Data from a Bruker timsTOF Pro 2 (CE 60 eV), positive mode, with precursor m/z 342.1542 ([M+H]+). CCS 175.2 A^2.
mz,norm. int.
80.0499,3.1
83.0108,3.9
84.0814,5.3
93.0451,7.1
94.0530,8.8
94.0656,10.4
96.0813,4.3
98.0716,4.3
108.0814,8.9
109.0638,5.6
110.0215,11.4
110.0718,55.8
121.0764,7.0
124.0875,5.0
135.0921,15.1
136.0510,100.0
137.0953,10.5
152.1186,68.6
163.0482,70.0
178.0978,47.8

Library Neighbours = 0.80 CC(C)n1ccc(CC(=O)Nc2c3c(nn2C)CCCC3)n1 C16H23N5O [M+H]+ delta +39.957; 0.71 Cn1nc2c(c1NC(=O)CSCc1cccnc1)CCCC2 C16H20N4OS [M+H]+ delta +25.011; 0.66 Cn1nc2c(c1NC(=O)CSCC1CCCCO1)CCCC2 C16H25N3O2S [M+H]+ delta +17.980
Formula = C15H18F3N5O
Groups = amide, pyrazole, trifluoromethyl
Smiles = Cn1nc2c(c1NC(=O)Cc1ccn(CC(F)(F)F)n1)CCCC2
